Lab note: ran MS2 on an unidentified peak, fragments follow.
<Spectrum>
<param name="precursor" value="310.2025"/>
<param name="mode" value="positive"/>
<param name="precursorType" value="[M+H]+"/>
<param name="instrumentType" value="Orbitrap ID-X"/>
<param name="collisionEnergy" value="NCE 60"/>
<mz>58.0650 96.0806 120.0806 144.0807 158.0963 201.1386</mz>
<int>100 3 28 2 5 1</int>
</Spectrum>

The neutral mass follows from [M+H]+ as 310.2025 - 1.0073 = 309.1952 Da.
Candidate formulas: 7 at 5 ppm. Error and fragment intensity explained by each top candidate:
C18H23N5 -0.4 ppm, 100%
C10H27N7O2S +1.7 ppm, 74%
C17H27NO4 +3.9 ppm, 94%
C15H24FN5O -4.1 ppm, 100%
C15H29F2NOS +4.6 ppm, 74%
Coverage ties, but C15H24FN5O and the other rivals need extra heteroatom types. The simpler C18H23N5 is right (-0.4 ppm; RDBE 10).
Main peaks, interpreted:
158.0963 C11H12N+, loss of C7H12N4
120.0806 C8H10N+, loss of C10H14N4
96.0806 C6H10N+, loss of C12H14N4
58.0650 C3H8N+, loss of C15H16N4
Match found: C18H23N5 / c1ccc(N2CC3CN(Cc4nnc5n4CCC5)CC3C2)cc1
